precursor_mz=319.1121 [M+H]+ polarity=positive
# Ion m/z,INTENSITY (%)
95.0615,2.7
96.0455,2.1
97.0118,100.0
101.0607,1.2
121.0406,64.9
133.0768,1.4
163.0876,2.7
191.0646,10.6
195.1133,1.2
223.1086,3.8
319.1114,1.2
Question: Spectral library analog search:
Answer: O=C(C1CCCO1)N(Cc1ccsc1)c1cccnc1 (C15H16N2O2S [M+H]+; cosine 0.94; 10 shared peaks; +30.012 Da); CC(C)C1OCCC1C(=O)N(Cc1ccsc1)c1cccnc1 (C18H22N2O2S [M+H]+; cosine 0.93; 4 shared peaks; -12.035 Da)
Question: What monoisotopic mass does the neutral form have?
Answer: 318.1038
Question: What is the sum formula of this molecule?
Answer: C16H18N2O3S
Question: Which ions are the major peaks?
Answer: 223.1086 C11H15N2O3+; 191.0646 C10H11N2S+; 121.0406 C6H5N2O+; 97.0118 C5H5S+
Question: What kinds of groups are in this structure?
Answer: amide, pyridine, thiophene
Question: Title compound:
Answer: rac-(2R,3R)-3-methyl-N-(pyridin-3-yl)-N-[(thiophen-3-yl)methyl]-1,4-dioxane-2-carboxamide
Question: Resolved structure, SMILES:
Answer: CC1OCCOC1C(=O)N(Cc1ccsc1)c1cccnc1
Question: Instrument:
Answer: Bruker timsTOF Pro 2
Question: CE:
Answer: 40 eV
Question: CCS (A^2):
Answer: 175.3
